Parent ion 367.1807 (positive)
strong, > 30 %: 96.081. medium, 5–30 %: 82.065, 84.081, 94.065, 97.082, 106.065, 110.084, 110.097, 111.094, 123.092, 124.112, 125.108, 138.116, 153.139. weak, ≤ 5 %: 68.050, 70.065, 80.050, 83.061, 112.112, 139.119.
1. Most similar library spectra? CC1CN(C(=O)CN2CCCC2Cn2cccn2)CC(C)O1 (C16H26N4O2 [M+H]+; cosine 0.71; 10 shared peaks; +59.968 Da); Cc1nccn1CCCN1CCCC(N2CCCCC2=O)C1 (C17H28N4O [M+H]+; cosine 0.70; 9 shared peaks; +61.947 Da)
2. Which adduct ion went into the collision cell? [M+H]+
3. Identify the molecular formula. C17H26N4O3S
4. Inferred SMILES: CC1CN2CCCC2CN1CC(=O)NCc1ccc(S(N)(=O)=O)cc1
5. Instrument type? Bruker timsTOF Pro 2
6. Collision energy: 60 eV
7. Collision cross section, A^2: 176.7
